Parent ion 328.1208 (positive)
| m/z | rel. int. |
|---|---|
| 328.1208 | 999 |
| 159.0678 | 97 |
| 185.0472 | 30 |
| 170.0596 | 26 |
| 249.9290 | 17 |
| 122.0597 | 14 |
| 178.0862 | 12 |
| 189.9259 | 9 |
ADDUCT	[M+H]+
CANDIDATE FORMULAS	C10H19ClF5N3O (-0.5 ppm), C18H18ClN3O (-1.0 ppm), C13H15F2N5O3 (-2.4 ppm); 20 CHNOPSFCl formulas within 5 ppm
FORMULA	C18H18ClN3O
PRECURSOR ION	C18H19ClN3O+
FRAGMENTS	185.0472 C8H10ClN2O+; 159.0678 C7H12ClN2+
SMILES	CCCc1nn(C)c(C(=O)Nc2cccc3ccccc23)c1Cl
INSTRUMENT	Orbitrap ID-X
COLLISION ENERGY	NCE 20
